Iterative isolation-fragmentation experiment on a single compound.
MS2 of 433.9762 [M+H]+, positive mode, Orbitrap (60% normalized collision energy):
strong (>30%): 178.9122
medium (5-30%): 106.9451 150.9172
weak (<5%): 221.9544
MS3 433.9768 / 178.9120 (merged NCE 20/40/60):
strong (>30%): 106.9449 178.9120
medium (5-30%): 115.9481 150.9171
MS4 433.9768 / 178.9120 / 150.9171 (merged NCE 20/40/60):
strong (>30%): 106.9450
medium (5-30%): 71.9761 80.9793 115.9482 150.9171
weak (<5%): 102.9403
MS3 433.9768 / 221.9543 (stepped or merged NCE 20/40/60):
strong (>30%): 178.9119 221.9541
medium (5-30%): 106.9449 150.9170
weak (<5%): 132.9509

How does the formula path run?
C16H12Cl2F2N3OS2+, minus C11H11F2N3S gives C5HCl2OS+, minus CO gives C4HCl2S+
C16H12Cl2F2N3OS2+, minus C9H6F2N2S gives C7H6Cl2NOS+
{"formula": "C16H11Cl2F2N3OS2", "smiles": "c12cc(F)cc(F)c1nc(N1CCN(C(=O)c3cc(Cl)sc3Cl)CC1)s2"}
